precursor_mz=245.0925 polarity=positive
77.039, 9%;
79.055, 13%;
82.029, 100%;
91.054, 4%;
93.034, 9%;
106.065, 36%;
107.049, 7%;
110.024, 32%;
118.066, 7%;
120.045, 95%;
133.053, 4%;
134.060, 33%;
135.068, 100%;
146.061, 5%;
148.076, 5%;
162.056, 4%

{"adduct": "[M+H]+", "neutral_mass": "244.0848", "formula": "C13H12N2O3", "fragments": "135.068 C8H9NO+, 134.060 C8H8NO+, 120.045 C7H6NO+, 110.024 C5H4NO2+, 106.065 C7H8N+, 82.029 C4H4NO+, 79.055 C6H7+, 77.039 C6H5+", "groups": "amide, benzene ring", "smiles": "Cc1cc(C(=O)N2CCOc3ccccc32)on1", "instrument": "Bruker timsTOF Pro 2", "collision_energy": "40 eV", "ccs": "150.3"}
